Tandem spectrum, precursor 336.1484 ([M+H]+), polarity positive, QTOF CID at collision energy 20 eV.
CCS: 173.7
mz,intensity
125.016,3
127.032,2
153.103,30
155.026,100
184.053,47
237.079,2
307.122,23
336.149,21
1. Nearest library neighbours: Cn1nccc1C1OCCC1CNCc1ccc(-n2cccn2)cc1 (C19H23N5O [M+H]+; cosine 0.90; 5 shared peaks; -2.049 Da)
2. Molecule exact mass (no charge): 335.1401
3. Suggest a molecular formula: C17H22ClN3O2
4. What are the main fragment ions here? 307.122 C16H20ClN2O2+, 184.053 C9H11ClNO+, 155.026 C8H8ClO+, 153.103 C8H13N2O+, 125.016 C7H6Cl+
5. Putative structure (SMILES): COc1cccc(Cl)c1CNCC1CCOC1c1ccnn1C
